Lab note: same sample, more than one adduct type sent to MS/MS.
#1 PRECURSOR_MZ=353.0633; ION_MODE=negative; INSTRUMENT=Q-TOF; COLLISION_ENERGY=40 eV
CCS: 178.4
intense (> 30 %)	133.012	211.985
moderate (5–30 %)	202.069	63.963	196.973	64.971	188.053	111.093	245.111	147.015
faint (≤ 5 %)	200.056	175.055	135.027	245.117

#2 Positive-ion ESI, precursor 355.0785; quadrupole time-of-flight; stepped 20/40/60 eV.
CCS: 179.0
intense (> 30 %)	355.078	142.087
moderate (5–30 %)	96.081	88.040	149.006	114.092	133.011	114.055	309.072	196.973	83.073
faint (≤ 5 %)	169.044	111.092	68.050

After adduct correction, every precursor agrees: 354.0706 from 353.0633 as [M-H]-; 354.0712 from 355.0785 as [M+H]+.
{"formula": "C15H18N2O4S2", "fragments": "from the [M+H]+ precursor, 142.087 C7H12NO2+; 133.011 C8H5S+; 114.092 C6H12NO+; 96.081 C6H10N+; 88.040 C3H6NO2+", "smiles": "O=C(O)CN1CCC(NS(=O)(=O)c2csc3ccccc23)CC1"}
